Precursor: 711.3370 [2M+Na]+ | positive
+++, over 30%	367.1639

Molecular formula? C19H24N2O4
Unsaturation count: 9
Which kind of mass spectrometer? Bruker timsTOF Pro 2
Which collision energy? 40 eV
Collision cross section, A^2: 254.0
